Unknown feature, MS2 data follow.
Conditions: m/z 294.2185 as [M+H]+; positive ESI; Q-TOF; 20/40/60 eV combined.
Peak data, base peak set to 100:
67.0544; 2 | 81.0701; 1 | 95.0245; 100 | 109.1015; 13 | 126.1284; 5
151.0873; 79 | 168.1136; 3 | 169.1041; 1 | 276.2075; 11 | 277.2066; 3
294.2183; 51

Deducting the [M+H]+ adduct from the precursor gives 294.2185 - 1.0073 = 293.2112 Da.
Considering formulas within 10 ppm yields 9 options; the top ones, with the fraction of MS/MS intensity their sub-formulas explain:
C9H27N9S +0.7 ppm, 9%
C16H27N3O2 +3.1 ppm, 98%
C11H28ClN7 +6.0 ppm, 84%
C9H24FN9O +8.3 ppm, 14%
C11H25F2N7 -9.3 ppm, 9%
m/z 276.2075 unexplained by C11H28ClN7; explained by C16H27N3O2 as C16H26N3O+.
Fragments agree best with C16H27N3O2, which has 5 rings plus double bonds and a +3.1 ppm error.
Which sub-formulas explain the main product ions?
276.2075 C16H26N3O+, loss of water (H2O)
151.0873 C8H11N2O+, loss of C8H17NO
126.1284 C8H16N+, loss of C8H12N2O2
109.1015 C8H13+, loss of C8H15N3O2
95.0245 C4H3N2O+, loss of C12H25NO
Note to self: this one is CC(C)Cn1cc(C(=O)NCC2CCCC(C)(C)O2)cn1, C16H27N3O2.
